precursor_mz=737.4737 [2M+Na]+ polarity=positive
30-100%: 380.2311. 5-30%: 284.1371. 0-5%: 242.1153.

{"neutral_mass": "357.2416", "formula": "C21H31N3O2", "fragments": "380.2311 C21H31N3NaO2+, 284.1371 C14H19N3NaO2+", "groups": "amide; piperidine; alkyne", "smiles": "C#CCCCC(=O)N1CCCC(Cc2nc(C3CCCCCC3)no2)C1", "instrument": "Bruker timsTOF Pro 2", "collision_energy": "20/40/60 eV combined", "ccs": "270.0"}
